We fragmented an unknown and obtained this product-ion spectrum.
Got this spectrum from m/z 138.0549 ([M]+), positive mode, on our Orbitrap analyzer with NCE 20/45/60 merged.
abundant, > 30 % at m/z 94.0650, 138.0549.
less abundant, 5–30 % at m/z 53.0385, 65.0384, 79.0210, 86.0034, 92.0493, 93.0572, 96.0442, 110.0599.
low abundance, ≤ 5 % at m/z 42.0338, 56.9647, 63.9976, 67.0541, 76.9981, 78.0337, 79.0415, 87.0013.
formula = C7H8NO2+
name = Trigonelline
smiles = C[n+]1cccc(C(=O)O)c1
